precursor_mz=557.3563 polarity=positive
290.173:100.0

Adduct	[2M+Na]+
Formula	C15H25NO3
Precursor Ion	C30H50N2NaO6+
Fragments	290.173 C15H25NNaO3+
Instrument	Bruker timsTOF Pro 2
Collision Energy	60 eV
Ccs	237.6
